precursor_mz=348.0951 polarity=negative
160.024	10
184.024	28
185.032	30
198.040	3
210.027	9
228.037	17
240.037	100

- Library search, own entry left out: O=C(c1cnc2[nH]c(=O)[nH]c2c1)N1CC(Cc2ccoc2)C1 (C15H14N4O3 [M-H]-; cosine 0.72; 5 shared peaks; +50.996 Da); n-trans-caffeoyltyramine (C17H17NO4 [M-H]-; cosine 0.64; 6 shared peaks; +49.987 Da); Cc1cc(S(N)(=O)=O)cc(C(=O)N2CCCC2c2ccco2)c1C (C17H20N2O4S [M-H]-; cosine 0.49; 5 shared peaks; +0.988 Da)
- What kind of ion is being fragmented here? [M-H]-
- So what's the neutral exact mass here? 349.1038
- Molecular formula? C17H14F3N3O2
- Give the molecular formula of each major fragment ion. 210.027 C9H3F3N3-; 185.032 C8H4F3N2-; 184.024 C8H3F3N2-
- Substance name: N-[2-(4-hydroxyphenyl)ethyl]-2-(trifluoromethyl)-1H-benzimidazole-6-carboxamide
- Can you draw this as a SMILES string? O=C(NCCc1ccc(O)cc1)c1ccc2nc(C(F)(F)F)[nH]c2c1
- Instrument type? Orbitrap ID-X
- Which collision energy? 60% (normalized)
